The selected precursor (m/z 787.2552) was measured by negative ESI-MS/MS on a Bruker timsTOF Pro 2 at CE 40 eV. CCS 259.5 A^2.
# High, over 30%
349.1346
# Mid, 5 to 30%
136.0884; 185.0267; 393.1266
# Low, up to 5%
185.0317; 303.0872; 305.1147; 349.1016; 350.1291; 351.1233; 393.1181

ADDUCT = [2M-H]-
FORMULA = C17H22N4O5S
SMILES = C1CC(c2nncn2C)CN(S(=O)(=O)c2ccc(OCC)c(C(=O)O)c2)C1
